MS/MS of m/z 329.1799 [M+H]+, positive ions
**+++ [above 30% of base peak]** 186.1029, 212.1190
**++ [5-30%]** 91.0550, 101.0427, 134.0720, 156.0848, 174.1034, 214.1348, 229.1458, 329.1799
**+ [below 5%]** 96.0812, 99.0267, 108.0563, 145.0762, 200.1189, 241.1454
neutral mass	328.1722
candidate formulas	C12H23F3N4O3 (+1.2 ppm), C18H24N4S (+1.4 ppm), C10H28N6O2S2 (+3.4 ppm), C9H25ClN8O3 (-3.6 ppm), C18H29FS2 (+9.6 ppm); 36 CHNOPSFCl formulas within 10 ppm
formula	C18H24N4S
diagnostic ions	91.0550 = benzyl/tropylium
smiles	c1ccc(Cc2nnc3n2CC(NC2CCSCC2)CC3)cc1
instrument	Bruker timsTOF Pro 2
collision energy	40 eV
ccs	179.9
